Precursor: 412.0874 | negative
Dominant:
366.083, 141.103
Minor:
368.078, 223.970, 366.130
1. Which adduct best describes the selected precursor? [M+HCOO]-
2. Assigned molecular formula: C16H22BrN3O2
3. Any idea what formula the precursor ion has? C17H23BrN3O4-
4. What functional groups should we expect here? amide; urea; benzene ring; piperidine; aryl bromide
5. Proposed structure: CC(NC(=O)N1CCCC(CC(N)=O)C1)c1ccc(Br)cc1
6. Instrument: Bruker timsTOF Pro 2
7. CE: stepped 20/40/60 eV
8. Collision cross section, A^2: 190.3
